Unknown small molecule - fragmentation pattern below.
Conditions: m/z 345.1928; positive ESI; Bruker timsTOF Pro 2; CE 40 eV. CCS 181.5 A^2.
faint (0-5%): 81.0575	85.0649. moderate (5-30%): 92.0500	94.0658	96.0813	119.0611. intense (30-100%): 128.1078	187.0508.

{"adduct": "[M+H]+", "neutral_mass": "344.1848", "precursor_ion": "C18H25N4O3+", "formula": "C18H24N4O3", "rdbe": "9", "groups": "amide, methoxy, tertiary amine, pyridine, pyrrolidine, pyrimidine", "smiles": "COC1CC(CN(C)C(=O)c2cnc3cc(C)ccn3c2=O)N(C)C1"}
